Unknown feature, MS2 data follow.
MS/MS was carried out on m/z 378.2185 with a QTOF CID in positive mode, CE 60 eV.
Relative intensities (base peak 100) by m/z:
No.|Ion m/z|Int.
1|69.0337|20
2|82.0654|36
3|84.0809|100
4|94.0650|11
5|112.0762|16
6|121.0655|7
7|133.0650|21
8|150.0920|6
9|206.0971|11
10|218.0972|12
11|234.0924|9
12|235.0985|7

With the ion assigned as [M+H]+, the free molecule has mass 378.2185 - 1.0073 = 377.2112.
Even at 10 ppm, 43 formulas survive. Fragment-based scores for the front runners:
C14H29FN7O2P +2.1 ppm, 97%
C23H27N3O2 +2.4 ppm, 100%
C13H25F2N9O2 +3.4 ppm, 97%
Of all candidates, C23H27N3O2 explains the product ions best (+2.4 ppm, RDBE 12).
Fragment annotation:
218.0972 C16H12N+, loss of C7H16N2O2
206.0971 C15H12N+, loss of C8H16N2O2
133.0650 C9H9O+, loss of C14H19N3O
112.0762 C6H10NO+, loss of C17H18N2O
84.0809 C5H10N+, loss of C18H18N2O2
82.0654 C5H8N+, loss of C18H20N2O2
69.0337 C4H5O+, loss of C19H23N3O
Solution: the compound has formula C23H27N3O2 and SMILES CN1CCC(C(=O)NCC(c2ccc(OC)cc2)c2c[nH]c3ccccc23)C1.
